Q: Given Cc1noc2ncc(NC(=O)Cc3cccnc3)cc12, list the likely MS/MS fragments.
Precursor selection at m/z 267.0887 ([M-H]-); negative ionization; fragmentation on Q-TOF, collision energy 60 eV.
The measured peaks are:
160.016 (100) C7H2N3O2-
132.020 (27) C6H2N3O-
131.012 (19)
105.010 (11)
92.051 (10) C6H6N-
77.015 (7)
118.028 (3) C7H4NO-
89.015 (2) C5HN2-
